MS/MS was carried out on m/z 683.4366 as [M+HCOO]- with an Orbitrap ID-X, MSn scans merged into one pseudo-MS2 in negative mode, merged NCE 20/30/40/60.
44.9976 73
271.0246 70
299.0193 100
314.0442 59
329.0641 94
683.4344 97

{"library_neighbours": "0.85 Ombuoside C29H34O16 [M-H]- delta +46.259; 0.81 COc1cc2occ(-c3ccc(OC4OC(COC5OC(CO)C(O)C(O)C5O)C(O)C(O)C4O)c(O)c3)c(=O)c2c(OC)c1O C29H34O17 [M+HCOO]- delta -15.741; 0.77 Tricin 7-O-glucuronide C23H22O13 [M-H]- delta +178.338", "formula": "C36H62O9", "groups": "alcohol, glycoside, steroid-type tetracycle", "smiles": "CC(CCC(O)C(C)(C)O)C1CCC2(C)C3CC=C4C(CCC(OC5OC(CO)C(O)C(O)C5O)C4(C)C)C3(C)C(O)CC12C", "name": "Mogroside I E1"}
